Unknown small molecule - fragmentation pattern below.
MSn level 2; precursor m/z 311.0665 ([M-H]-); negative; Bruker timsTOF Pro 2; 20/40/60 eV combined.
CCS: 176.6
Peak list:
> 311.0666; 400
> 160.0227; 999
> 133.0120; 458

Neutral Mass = 312.0733
Formula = C17H13FN2OS
Rdbe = 12
Groups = amide, benzene ring, thiazole, aryl fluoride
Smiles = O=C(NCc1nc(-c2ccccc2)cs1)c1ccc(F)cc1
